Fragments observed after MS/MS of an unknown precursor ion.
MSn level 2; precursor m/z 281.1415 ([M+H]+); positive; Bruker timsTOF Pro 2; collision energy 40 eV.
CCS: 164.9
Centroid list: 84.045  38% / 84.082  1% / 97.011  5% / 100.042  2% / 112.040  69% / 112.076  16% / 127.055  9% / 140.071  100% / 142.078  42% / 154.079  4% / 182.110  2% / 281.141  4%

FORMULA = C13H17FN4O2
SMILES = CCc1ncnc(NCCCN2C(=O)CCC2=O)c1F
